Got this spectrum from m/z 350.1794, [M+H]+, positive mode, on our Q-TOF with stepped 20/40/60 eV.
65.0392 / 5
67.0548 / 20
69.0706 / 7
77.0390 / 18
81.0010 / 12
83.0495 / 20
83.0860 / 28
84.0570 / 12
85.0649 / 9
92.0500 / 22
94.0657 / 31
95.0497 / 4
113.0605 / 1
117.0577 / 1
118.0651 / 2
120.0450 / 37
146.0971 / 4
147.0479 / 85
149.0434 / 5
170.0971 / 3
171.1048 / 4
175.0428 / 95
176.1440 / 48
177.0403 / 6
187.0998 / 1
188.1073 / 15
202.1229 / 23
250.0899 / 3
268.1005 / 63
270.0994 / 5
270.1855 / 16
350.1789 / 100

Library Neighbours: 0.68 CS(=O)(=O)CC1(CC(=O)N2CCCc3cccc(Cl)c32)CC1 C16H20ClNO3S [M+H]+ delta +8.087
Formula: C19H27NO3S
Precursor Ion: C19H28NO3S+
Smiles: CS(=O)(=O)CC1(CC(=O)N(c2ccccc2)C2CCCCC2)CC1
